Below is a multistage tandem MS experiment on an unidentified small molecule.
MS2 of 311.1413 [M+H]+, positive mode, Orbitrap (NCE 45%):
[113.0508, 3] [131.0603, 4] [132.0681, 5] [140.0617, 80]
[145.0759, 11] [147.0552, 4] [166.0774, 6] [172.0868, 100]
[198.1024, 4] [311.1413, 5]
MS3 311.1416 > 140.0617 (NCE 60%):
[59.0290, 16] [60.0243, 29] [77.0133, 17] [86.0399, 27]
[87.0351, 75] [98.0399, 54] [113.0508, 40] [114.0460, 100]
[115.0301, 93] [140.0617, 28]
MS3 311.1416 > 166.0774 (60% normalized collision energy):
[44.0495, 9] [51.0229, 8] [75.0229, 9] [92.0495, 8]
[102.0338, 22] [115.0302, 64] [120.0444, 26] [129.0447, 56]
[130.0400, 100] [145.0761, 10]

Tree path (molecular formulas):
C16H16FN6+ -(C10H9N3)-> C6H7FN3+
C16H16FN6+ -(C8H7N3)-> C8H9FN3+
{"formula": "C16H15FN6", "smiles": "Fc1cnc(N2CCN(c3cnc4ccccc4n3)CC2)nc1", "name": "2-[4-(5-Fluoropyrimidin-2-yl)piperazin-1-yl]quinoxaline"}
